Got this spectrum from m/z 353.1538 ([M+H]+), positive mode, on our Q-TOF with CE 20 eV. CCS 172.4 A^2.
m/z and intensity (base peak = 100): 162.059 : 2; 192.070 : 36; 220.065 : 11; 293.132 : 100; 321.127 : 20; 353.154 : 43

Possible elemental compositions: C14H22F6O3 (-2.2 ppm), C17H24N2O4S (+2.4 ppm), C16H29ClO4S (-2.8 ppm), C12H22ClF5N4 (+3.4 ppm), C18H25FN2S2 (+6.3 ppm); 70 CHNOPSFCl formulas within 10 ppm
Which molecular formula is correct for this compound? C17H24N2O4S
Annotate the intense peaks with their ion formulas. 321.127 C16H21N2O3S+, 293.132 C15H21N2O2S+, 220.065 C8H14NO4S+, 192.070 C7H14NO3S+
Connectivity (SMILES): COC(=O)C1(C)CCCN(S(=O)(=O)N2CCc3ccccc3C2)C1
